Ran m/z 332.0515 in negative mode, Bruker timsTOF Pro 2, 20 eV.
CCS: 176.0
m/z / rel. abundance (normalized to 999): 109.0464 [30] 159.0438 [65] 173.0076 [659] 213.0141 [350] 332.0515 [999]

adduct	[M-H]-
candidate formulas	C15H12FN3O3S (+1.3 ppm), C13H17FNO4PS (-3.7 ppm), C12H16NO8P (-7.7 ppm); 87 CHNOPSFCl formulas within 10 ppm
formula	C15H12FN3O3S
fragments	173.0076 C7H6FO2S-
smiles	Cc1cc(F)cc(S(=O)(=O)Nc2nnc(-c3ccccc3)o2)c1
